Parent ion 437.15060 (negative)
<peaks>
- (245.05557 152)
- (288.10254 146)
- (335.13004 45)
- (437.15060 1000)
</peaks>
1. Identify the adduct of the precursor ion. [M-H]-
2. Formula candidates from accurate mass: C27H22N2O4 (-0.2 ppm), C17H20F2N8O4 (+0.7 ppm), C15H30F3N2O5PS (+3.1 ppm), C16H25ClF2N6O4 (-3.4 ppm), C17H28F5O5P (-3.6 ppm); 119 CHNOPSFCl formulas within 5 ppm
3. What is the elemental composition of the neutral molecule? C27H22N2O4
4. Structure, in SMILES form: COc1ccc(C(=O)NN2C(=O)C3C4c5ccccc5C(C)(c5ccccc54)C3C2=O)cc1
5. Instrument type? Orbitrap ID-X
6. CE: 20% (normalized)
